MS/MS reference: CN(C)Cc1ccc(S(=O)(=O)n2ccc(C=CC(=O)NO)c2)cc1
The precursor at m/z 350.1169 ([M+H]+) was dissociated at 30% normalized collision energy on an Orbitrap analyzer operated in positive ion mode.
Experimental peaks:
317.0958:66[C16H17N2O3S+] 223.0870:100 210.0918:47 208.0761:20 135.1043:62[C9H13N+] 134.0965:32[C9H12N+] 134.0476:21[C7H6N2O+] 120.0445:14[C7H6NO+]
